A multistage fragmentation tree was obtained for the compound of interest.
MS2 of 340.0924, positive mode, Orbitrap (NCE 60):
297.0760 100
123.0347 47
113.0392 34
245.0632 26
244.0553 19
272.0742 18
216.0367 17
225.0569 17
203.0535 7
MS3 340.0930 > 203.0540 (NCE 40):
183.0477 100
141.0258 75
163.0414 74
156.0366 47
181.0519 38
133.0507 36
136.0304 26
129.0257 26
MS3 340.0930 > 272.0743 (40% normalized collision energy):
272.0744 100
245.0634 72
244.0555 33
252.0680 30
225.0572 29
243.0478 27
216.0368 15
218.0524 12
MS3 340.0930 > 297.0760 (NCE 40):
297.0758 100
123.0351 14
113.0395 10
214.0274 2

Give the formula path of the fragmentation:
C13H10F4N7+ -(HN3)-> C13H9F4N4+
Question: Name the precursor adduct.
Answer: [M+H]+
Question: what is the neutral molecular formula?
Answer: C13H9F4N7
Question: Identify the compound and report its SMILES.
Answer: CNc1ncc(-c2nnnn2-c2ccc(F)cc2)c(C(F)(F)F)n1
